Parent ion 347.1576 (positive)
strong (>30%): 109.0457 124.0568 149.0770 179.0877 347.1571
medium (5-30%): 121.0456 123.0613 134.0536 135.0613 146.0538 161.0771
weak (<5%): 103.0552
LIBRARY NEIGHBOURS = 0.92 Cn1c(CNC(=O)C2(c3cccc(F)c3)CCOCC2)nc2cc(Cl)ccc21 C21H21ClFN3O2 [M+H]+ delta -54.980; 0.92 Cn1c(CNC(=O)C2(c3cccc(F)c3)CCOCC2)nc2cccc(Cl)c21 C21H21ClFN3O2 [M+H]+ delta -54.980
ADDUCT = [M+H]+
FORMULA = C19H20F2N2O2
GROUPS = amide; benzene ring; pyridine; aryl fluoride
NAME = 4-(3-fluorophenyl)-N-[(1R)-1-(3-fluoropyridin-2-yl)ethyl]oxane-4-carboxamide
SMILES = C(=O)(NC(C)c1ncccc1F)C1(c2cccc(F)c2)CCOCC1
INSTRUMENT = Bruker timsTOF Pro 2
COLLISION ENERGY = stepped 20/40/60 eV
CCS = 178.6
